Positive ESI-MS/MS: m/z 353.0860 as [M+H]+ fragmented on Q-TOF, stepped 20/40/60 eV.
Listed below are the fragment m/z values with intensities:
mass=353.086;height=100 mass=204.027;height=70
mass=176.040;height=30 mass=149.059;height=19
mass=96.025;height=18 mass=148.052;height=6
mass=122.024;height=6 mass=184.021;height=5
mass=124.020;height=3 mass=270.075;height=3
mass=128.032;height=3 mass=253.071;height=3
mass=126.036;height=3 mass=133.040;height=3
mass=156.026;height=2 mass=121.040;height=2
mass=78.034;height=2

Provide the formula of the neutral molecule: C15H11F3N4O3. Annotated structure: O=C(Nc1ccc2[nH]c(=O)[nH]c2c1)c1cccnc1OCC(F)(F)F. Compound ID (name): N-(2-oxo-2,3-dihydro-1H-1,3-benzodiazol-5-yl)-2-(2,2,2-trifluoroethoxy)pyridine-3-carboxamide.
